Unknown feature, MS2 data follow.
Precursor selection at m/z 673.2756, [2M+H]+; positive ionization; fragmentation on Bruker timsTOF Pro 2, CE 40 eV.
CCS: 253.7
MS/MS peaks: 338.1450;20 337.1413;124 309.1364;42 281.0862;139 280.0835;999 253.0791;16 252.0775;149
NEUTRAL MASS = 336.1335
FORMULA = C17H16N6O2
RDBE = 13
SMILES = Cc1ccc(C(=O)NC2CC2)cc1NC(=O)c1cnc2[nH]nnc2c1
